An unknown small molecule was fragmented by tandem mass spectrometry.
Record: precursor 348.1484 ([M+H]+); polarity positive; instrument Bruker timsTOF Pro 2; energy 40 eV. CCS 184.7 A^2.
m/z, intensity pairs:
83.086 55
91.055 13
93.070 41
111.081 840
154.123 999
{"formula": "C18H22ClN3O2", "smiles": "Clc1ccc(-c2noc(CCN3CCC4(CCCOC4)C3)n2)cc1", "name": "2-{2-[3-(4-chlorophenyl)-1,2,4-oxadiazol-5-yl]ethyl}-7-oxa-2-azaspiro[4.5]decane"}
